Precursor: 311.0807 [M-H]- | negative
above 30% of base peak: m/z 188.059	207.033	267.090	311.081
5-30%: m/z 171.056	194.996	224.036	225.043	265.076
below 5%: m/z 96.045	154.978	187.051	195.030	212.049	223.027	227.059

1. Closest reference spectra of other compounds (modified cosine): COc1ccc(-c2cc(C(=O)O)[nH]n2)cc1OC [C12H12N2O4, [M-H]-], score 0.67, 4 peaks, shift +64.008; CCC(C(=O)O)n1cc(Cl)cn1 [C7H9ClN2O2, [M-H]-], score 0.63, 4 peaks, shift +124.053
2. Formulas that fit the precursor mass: C14H17ClN2O4 (+0.9 ppm), C15H12F4N2O (-1.9 ppm), C15H18ClFN2S (+5.3 ppm), C13H14F2N4OS (+7.5 ppm); 56 CHNOPSFCl formulas within 10 ppm
3. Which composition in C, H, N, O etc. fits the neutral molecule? C14H17ClN2O4
4. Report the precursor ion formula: C14H16ClN2O4-
5. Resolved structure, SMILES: CC(C)Oc1ncc(C(=O)N(CC(=O)O)C2CC2)cc1Cl
6. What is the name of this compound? 2-{1-[5-chloro-6-(propan-2-yloxy)pyridin-3-yl]-N-cyclopropylformamido}acetic acid
7. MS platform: Bruker timsTOF Pro 2
8. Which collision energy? 20 eV
9. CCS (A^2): 183.2
